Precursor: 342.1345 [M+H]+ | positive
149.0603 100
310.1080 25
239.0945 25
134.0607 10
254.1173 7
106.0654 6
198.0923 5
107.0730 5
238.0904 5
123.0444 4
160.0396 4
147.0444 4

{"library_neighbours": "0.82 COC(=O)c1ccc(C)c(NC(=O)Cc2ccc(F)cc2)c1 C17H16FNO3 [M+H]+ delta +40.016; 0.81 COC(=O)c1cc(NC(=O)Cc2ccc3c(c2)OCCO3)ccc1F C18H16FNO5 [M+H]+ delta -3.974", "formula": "C19H19NO5", "fragments": "310.1080 C18H16NO4+, 254.1173 C16H16NO2+, 160.0396 C9H6NO2+, 149.0603 C9H9O2+, 134.0607 C8H8NO+, 123.0444 C7H7O2+, 107.0730 C7H9N+, 106.0654 C7H8N+", "smiles": "COC(=O)c1ccc(C)c(NC(=O)Cc2ccc3c(c2)OCCO3)c1", "instrument": "Bruker timsTOF Pro 2", "collision_energy": "40 eV", "ccs": "185.4"}
